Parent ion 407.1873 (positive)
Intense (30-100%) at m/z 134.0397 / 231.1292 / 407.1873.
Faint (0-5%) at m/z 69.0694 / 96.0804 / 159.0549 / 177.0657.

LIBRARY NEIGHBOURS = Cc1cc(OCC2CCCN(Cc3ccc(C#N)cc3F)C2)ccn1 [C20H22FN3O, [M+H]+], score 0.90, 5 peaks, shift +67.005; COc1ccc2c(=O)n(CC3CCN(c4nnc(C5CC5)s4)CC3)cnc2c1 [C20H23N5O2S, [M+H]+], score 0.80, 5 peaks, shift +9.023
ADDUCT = [M+H]+
CANDIDATE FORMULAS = C23H23FN4O2 (-1.2 ppm), C17H28ClF5N2O (-2.5 ppm), C20H24F2N4O3 (-4.0 ppm); 62 CHNOPSFCl formulas within 5 ppm
FORMULA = C23H23FN4O2
FRAGMENTS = 231.1292 C14H16FN2+; 134.0397 C8H5FN+; 69.0694 C5H9+
GROUPS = methoxy; tertiary amine; nitrile; benzene ring; piperidine; pyrimidine; aryl fluoride
SMILES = c12ccc(OC)cc1ncn(CC1CCN(Cc3ccc(C#N)cc3F)CC1)c2=O
INSTRUMENT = Orbitrap ID-X
COLLISION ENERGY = NCE 20/30/60 merged
